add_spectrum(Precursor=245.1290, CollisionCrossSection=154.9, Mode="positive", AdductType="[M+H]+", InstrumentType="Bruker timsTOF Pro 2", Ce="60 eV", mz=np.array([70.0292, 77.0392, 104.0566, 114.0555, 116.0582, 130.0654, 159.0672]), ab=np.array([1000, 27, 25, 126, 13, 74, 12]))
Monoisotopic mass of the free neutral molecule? 244.1212. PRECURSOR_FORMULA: C14H17N2O2+. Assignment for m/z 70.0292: C3H4NO+. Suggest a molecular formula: C14H16N2O2. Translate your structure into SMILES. COc1ccc2c(c1)CCN2C(=O)C(C)(C)C#N.
